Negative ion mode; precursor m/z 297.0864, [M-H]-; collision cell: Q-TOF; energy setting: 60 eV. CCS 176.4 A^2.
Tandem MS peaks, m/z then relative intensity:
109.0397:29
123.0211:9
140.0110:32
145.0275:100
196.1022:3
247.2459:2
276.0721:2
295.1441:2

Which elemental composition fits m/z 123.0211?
C5H3N2O2-
Product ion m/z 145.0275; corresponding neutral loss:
C7H8N2O2
Which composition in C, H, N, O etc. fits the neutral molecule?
C14H13F3N2O2
Molecular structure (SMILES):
Cc1noc(C)c1C(=O)NCc1ccc(C(F)(F)F)cc1
